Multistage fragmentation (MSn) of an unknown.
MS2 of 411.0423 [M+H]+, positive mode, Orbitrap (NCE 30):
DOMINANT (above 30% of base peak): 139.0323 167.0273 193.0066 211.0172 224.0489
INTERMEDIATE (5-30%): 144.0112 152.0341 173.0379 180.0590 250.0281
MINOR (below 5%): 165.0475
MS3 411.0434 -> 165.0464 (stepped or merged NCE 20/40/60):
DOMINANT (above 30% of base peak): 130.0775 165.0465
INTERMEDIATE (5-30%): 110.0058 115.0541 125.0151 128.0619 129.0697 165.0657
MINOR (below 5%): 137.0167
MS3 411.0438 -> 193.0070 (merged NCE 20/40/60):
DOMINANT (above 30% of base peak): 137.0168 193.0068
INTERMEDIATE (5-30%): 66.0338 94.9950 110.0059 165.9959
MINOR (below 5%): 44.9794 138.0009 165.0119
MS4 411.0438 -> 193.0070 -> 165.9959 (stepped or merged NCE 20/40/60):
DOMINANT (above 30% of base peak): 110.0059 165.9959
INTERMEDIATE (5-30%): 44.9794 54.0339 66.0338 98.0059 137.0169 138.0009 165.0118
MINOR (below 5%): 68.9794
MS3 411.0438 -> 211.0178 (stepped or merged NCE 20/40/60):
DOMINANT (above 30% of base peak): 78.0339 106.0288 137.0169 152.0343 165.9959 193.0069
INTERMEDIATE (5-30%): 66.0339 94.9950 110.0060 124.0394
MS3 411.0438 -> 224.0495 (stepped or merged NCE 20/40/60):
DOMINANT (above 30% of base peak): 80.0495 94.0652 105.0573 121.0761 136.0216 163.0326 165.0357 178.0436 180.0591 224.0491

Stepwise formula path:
C15H15N4O6S2+ -(C7H10N2O4S)-> C8H5N2O2S+ -(CHN)-> C7H4NO2S+
C15H15N4O6S2+ -(C7H8N2O3S)-> C8H7N2O3S+
C15H15N4O6S2+ -(C6H5NO4S)-> C9H10N3O2S+
Q: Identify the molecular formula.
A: C15H14N4O6S2
Q: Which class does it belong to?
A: Beta lactams
Q: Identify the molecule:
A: ceftibuten
Q: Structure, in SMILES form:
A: Nc1nc(C(=CCC(=O)O)C(=O)NC2C(=O)N3C(C(=O)O)=CCSC23)cs1
